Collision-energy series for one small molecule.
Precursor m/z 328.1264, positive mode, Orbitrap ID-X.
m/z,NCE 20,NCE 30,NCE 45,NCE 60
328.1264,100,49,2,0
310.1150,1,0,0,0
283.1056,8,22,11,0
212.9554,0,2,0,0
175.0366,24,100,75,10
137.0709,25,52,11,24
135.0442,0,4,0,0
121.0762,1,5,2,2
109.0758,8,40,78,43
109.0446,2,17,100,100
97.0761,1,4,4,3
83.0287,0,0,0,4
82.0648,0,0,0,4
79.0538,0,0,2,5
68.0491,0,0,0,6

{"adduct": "[M+H]+", "fragments": "175.0366 C8H6F3O+; 137.0709 C7H9N2O+; 109.0758 C6H9N2+", "formula": "C15H16F3N3O2", "smiles": "c1cccc(CNC(=O)Cn2nc(C)cc2C)c1OC(F)(F)F"}
